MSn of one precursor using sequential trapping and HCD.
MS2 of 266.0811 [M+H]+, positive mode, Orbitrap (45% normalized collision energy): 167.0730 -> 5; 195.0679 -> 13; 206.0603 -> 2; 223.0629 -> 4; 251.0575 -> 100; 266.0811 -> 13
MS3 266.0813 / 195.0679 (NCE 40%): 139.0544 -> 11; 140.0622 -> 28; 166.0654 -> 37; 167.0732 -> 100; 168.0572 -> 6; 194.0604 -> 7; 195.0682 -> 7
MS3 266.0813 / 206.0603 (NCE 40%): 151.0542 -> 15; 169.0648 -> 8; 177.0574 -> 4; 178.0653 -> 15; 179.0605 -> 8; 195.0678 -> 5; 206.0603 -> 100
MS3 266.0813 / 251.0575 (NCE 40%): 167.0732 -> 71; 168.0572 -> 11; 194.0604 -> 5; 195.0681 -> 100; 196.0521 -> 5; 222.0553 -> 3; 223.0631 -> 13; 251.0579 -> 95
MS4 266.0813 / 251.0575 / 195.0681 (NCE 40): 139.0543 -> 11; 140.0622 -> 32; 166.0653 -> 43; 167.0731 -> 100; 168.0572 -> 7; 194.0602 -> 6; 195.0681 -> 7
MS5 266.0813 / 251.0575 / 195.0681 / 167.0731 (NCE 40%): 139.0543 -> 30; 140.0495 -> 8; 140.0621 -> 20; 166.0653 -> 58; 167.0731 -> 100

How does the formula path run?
C16H12NO3+, minus C3H3O2 gives C13H9NO+
C16H12NO3+, minus C2H4O2 gives C14H8NO+
C16H12NO3+, minus CH3 gives C15H9NO3+, minus C2O2 gives C13H9NO+, minus CO gives C12H9N+
Which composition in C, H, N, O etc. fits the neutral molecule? C16H11NO3. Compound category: Alkaloids and derivatives / Aristolactams. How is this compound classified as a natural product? Alkaloids > Tyrosine alkaloids. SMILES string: COc1cc2c3c(cc4ccccc4c3c1O)NC2=O. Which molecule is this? Piperolactam A.
